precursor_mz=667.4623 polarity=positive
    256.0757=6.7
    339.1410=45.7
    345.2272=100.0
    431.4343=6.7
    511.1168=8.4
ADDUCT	[2M+Na]+
NEUTRAL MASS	322.2369
FORMULA	C17H30N4O2
FRAGMENTS	345.2272 C17H30N4NaO2+
INSTRUMENT	Bruker timsTOF Pro 2
COLLISION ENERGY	40 eV
CCS	248.2
